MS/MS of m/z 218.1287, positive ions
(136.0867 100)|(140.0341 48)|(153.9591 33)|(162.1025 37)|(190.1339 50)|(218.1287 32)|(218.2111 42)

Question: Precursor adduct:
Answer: [M+H-H2O]+
Question: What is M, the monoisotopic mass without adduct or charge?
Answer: 235.1321
Question: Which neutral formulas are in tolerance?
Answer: C12H17N3O2 (-0.4 ppm), C7H18ClN7 (+3.3 ppm)
Question: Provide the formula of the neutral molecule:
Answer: C12H17N3O2
Question: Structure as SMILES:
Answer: N1(c2nc(C)cc(C)n2)CCC(C(=O)O)CC1
Question: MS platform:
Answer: Orbitrap ID-X
Question: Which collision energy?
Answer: NCE 30
